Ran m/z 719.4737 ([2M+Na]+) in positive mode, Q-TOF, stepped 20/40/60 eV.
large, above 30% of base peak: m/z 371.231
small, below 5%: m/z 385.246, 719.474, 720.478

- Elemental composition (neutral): C20H32N2O3
